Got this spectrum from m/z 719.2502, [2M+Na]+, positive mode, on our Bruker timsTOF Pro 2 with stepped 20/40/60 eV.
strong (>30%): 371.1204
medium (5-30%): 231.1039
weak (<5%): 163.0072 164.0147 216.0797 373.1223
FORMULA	C18H21FN2O2S
SMILES	Cc1ccc(S(=O)CC(=O)NC(c2ccc(F)cc2)C(C)C)nc1
NAME	N-[1-(4-fluorophenyl)-2-methylpropyl]-2-[(5-methylpyridin-2-yl)sulfinyl]acetamide
